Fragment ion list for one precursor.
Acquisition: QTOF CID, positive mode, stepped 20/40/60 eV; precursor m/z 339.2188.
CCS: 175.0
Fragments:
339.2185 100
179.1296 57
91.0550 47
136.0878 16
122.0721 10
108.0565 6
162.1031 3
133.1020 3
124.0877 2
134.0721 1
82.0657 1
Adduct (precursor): [M+H]+. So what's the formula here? C20H26N4O. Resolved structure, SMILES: CCCC(C(=O)N1CCCN(c2cccnn2)CC1)c1ccccc1.
